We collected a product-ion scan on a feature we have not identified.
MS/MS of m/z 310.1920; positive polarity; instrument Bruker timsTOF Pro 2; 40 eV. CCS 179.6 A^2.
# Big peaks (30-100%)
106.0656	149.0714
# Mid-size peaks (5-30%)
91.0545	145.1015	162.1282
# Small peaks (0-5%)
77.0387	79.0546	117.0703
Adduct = [M+H]+
Precursor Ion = C19H24N3O+
Formula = C19H23N3O
Groups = urea; benzene ring; pyridine; pyrrolidine
Smiles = Cc1cccnc1CNC(=O)N1CCC(Cc2ccccc2)C1
